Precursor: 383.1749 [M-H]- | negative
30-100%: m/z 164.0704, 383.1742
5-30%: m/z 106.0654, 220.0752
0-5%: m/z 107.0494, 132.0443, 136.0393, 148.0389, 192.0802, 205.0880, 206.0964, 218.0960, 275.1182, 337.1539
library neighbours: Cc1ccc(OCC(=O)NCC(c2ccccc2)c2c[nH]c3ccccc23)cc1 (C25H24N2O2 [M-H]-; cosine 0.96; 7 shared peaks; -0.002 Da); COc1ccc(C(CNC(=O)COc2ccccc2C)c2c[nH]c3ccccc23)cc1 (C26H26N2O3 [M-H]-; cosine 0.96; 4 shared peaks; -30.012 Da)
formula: C25H24N2O2
fragments: 164.0704 C9H10NO2-, 106.0654 C7H8N-
smiles: Cc1cccc(OCC(=O)NCC(c2ccccc2)c2c[nH]c3ccccc23)c1
instrument: Orbitrap ID-X
collision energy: NCE 20%
